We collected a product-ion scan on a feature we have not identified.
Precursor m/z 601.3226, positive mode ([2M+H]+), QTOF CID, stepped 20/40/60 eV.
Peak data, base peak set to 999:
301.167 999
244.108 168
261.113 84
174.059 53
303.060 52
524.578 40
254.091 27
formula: C16H20N4O2
groups: urea, benzene ring
smiles: c1cc(-c2nc(CC)no2)ccc1CCNC(=O)NC1CC1
